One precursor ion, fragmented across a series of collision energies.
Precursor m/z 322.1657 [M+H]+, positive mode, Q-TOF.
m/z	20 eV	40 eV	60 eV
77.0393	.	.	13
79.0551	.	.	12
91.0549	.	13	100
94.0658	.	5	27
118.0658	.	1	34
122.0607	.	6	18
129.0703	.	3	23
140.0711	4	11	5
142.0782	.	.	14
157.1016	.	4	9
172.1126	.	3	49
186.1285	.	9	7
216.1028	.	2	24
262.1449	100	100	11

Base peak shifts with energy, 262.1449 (C15H20NO3+) first, then 91.0549 (C7H7+) at the top of the ramp.
Propose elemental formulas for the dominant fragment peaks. 262.1449 C15H20NO3+, 216.1028 C13H14NO2+, 172.1126 C12H14N+, 140.0711 C7H10NO2+, 122.0607 C7H8NO+, 118.0658 C8H8N+, 94.0658 C6H8N+, 91.0549 C7H7+
Molecular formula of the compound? C17H23NO5
SMILES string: COCC1(C(=O)O)CCN(C(=O)C(OC)c2ccccc2)CC1
